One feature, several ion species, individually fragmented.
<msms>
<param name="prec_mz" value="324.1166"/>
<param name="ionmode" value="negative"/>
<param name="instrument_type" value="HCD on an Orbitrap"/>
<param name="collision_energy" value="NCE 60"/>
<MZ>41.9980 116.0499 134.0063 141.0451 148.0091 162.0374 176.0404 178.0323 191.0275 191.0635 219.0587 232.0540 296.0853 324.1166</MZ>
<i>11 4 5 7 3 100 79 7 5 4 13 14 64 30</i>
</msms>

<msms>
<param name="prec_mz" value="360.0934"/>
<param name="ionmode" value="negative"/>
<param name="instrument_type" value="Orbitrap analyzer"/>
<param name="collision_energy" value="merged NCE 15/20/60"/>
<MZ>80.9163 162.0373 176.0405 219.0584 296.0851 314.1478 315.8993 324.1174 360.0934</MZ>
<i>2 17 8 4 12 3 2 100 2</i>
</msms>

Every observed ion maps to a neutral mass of 325.1239 from 324.1166 as [M-H]-, 325.1240 from 360.0934 as [M+Cl]-.
{"formula": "C18H19N3OS", "fragments": "from the [M-H]- precursor, 296.0853 C16H14N3OS-, 232.0540 C11H10N3OS-, 219.0587 C11H11N2OS-, 176.0404 C9H8N2S-, 41.9980 CNO-", "smiles": "Cn1c(NCc2ccccc2)nc2sc3c(c2c1=O)CCCC3"}
